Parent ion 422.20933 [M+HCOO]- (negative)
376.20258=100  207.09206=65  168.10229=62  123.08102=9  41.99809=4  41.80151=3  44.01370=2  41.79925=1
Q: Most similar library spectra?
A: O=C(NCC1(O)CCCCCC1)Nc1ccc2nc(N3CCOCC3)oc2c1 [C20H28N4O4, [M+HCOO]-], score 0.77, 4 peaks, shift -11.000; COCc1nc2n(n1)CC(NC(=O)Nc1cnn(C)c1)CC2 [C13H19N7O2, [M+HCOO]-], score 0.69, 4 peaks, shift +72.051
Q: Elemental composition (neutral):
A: C23H27N3O2
Q: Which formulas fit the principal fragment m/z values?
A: 376.20258 C23H26N3O2-, 207.09206 C14H11N2-, 168.10229 C9H14NO2-, 123.08102 C8H11O-, 41.99809 CNO-
Q: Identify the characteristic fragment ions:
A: 41.99809 = cyanate
Q: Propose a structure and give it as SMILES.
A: O=C(NC1CCCCCC1CO)C(c1ccccc1)n1cnc2ccccc21
Q: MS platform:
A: Orbitrap ID-X
Q: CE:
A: NCE 20%
